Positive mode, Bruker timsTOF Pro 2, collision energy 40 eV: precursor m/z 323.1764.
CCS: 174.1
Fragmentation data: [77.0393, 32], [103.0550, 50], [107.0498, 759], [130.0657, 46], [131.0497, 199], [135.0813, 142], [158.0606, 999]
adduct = [M+H]+
neutral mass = 322.1681
precursor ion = C20H23N2O2+
fragments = 158.0606 C10H8NO+; 131.0497 C9H7O+; 107.0498 C7H7O+
diagnostic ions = 107.0498 = hydroxybenzyl, 77.0393 = phenyl
formula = C20H22N2O2
smiles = C(C)(Cc1ccc(O)cc1)N(C)Cc1cc2ccccc2c(=O)[nH]1
